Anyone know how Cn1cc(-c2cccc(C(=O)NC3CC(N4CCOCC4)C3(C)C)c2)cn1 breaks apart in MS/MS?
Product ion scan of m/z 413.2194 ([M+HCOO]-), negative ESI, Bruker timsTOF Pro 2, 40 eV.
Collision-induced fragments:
| m/e | Abund | Ion |
| :-: | :-: | :-: |
| 157.0776 | 98 | C10H9N2- |
| 199.0859 | 52 | C12H11N2O- |
| 200.0928 | 30 |  |
| 226.0986 | 873 | C13H12N3O- |
| 280.1348 | 32 |  |
| 280.1468 | 102 | C17H18N3O- |
| 280.1557 | 21 |  |
| 367.2164 | 999 | C21H27N4O2- |
CCS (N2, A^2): 205.6
